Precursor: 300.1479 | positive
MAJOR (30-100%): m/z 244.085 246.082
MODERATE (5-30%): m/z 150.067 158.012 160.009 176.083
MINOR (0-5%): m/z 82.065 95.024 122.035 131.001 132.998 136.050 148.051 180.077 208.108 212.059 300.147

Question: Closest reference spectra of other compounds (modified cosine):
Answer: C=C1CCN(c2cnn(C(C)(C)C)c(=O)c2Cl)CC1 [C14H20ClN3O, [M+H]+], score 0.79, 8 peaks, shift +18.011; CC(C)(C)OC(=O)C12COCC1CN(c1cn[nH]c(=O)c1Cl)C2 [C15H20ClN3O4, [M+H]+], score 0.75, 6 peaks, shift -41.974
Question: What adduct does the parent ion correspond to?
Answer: [M+H]+
Question: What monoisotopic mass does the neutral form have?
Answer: 299.1401
Question: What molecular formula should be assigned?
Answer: C14H22ClN3O2
Question: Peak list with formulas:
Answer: 244.085 C10H15ClN3O2+; 208.108 C10H14N3O2+; 180.077 C8H10N3O2+; 176.083 C9H10N3O+; 158.012 C5H5ClN3O+; 150.067 C7H8N3O+; 122.035 C5H4N3O+
Question: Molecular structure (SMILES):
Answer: COC1CCN(c2cnn(C(C)(C)C)c(=O)c2Cl)CC1
Question: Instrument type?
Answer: Bruker timsTOF Pro 2
Question: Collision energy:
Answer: stepped 20/40/60 eV
Question: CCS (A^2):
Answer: 168.3
